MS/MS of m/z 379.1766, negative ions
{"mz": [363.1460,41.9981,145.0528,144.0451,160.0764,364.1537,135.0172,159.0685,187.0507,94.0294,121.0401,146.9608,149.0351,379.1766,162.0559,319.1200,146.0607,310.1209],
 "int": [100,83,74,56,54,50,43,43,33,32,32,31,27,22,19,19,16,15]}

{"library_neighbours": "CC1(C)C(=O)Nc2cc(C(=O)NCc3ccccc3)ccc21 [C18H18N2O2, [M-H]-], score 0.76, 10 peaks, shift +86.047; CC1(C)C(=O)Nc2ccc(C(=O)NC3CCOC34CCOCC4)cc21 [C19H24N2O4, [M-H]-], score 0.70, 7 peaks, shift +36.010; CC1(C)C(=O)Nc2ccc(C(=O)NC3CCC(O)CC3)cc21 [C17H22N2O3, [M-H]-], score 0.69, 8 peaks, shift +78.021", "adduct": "[M-H]-", "formula": "C21H24N4O3", "fragments": "363.1460 C20H19N4O3-, 144.0451 C9H6NO-, 41.9981 CNO-", "smiles": "C1(C)(C)C(=O)Nc2cc(C(=O)NCc3cccc(N4CCOCC4)n3)ccc21", "name": "3,3-dimethyl-N-{[6-(morpholin-4-yl)pyridin-2-yl]methyl}-2-oxo-2,3-dihydro-1H-indole-6-carboxamide", "instrument": "Orbitrap ID-X", "collision_energy": "NCE 60"}
